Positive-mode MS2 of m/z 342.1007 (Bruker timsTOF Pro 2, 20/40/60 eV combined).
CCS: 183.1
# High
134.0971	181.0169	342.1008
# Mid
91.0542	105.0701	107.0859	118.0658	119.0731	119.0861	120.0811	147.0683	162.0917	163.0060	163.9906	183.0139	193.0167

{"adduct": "[M+H]+", "neutral_mass": "341.0931", "fragments": "181.0169 C8H6ClN2O+; 134.0971 C9H12N+; 119.0731 C8H9N+; 105.0701 C8H9+; 91.0542 C7H7+", "formula": "C18H16ClN3O2", "rdbe": "12", "groups": "amide, benzene ring, pyrimidine, aryl chloride", "smiles": "Cc1ccc(C)c(NC(=O)Cn2cnc3cc(Cl)ccc3c2=O)c1"}
